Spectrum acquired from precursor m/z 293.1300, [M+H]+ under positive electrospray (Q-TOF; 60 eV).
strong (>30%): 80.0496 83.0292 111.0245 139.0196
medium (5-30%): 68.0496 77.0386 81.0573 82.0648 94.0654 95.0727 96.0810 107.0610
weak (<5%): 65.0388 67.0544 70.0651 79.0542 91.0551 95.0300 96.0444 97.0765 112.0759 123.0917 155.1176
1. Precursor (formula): C15H18FN2O3+
2. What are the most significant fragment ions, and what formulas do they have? 139.0196 C7H4FO2+, 111.0245 C6H4FO+, 96.0810 C6H10N+, 94.0654 C6H8N+, 83.0292 C5H4F+, 81.0573 C5H7N+, 80.0496 C5H6N+, 77.0386 C6H5+
3. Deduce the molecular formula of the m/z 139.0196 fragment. C7H4FO2+
4. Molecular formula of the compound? C15H17FN2O3
5. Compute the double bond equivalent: 8
6. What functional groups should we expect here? amide; phenol; benzene ring; aryl fluoride
7. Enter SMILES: Cc1noc(C)c1CC(C)NC(=O)c1ccc(F)cc1O
